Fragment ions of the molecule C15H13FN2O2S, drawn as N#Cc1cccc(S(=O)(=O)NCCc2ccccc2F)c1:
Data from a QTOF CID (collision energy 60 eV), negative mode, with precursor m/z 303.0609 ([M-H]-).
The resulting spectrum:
90.0353:27 102.0350:999 109.0460:167 116.0503:87 117.0461:158 118.0299:57
CCS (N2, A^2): 167.5
